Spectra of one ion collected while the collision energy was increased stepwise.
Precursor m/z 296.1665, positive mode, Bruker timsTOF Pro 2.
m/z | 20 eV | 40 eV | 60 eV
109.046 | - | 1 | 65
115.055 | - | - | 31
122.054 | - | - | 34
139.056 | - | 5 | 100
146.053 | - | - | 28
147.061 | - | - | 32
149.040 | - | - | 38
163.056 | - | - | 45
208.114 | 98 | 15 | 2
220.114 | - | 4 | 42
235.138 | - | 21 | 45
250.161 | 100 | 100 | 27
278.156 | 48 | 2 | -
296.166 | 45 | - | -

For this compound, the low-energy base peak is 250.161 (C15H21FNO+) and the high-energy base peak is 139.056 (C8H8FO+).
{"adduct": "[M+H]+", "formula": "C16H22FNO3", "smiles": "COc1cccc(C2CCN(C(=O)C(C)(C)O)CC2)c1F"}
